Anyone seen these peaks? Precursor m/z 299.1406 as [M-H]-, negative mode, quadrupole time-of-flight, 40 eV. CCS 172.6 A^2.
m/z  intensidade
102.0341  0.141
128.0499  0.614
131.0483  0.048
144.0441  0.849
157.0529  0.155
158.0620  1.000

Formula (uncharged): C17H20N2O3. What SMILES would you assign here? O=C(Cn1ccc(=O)c2ccccc21)NCCC1CCCO1.
